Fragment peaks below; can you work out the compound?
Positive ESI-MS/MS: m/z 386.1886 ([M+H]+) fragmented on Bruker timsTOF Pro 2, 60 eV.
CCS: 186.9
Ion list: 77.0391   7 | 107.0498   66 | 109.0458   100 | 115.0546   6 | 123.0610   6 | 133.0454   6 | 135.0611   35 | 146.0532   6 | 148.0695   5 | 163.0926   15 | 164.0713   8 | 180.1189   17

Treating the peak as [M+H]+ leaves a neutral of 386.1886 - 1.0073 = 385.1813 Da.
Mass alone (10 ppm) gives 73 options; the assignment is C21H24FN3O3, error +3.0 ppm, RDBE 11.
Subformula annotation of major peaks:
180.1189 C11H15FN+, loss of C10H10N2O3
163.0926 C11H12F+, loss of C10H13N3O3
146.0532 C10H7F+, loss of C11H18N3O3
135.0611 C9H8F+, loss of C12H17N3O3
133.0454 C9H6F+, loss of C12H19N3O3
123.0610 C8H8F+, loss of C13H17N3O3
115.0546 C9H7+, loss of C12H18FN3O3
109.0458 C7H6F+, loss of C14H19N3O3; fluorobenzyl
77.0391 C6H5+, loss of C15H20FN3O3; phenyl
Annotation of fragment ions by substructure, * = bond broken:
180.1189 *N1CCC(Cc2ccc(F)cc2)C1
163.0926 *CCC(C*)Cc1ccc(F)cc1
123.0610 *C(*)Cc1ccc(F)cc1
109.0458 *Cc1ccc(F)cc1
In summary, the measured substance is c1ccc(CNC(=O)N2CCC(Cc3ccc(F)cc3)C2)cc1OCC(N)=O, of composition C21H24FN3O3.
